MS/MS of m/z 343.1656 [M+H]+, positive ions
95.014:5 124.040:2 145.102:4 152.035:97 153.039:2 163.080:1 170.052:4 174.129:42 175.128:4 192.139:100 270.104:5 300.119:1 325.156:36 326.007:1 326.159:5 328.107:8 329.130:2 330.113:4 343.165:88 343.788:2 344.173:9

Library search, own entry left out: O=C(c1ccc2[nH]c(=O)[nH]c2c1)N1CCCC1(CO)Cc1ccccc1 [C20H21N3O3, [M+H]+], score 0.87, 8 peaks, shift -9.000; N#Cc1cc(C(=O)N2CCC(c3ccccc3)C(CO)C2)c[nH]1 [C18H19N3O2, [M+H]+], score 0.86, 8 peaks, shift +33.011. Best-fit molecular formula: C19H22N2O4. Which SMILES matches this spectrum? COc1cc(=O)[nH]cc1C(=O)N1CCCC(CO)(c2ccccc2)C1. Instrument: Bruker timsTOF Pro 2. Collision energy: 20 eV. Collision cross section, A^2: 176.5.
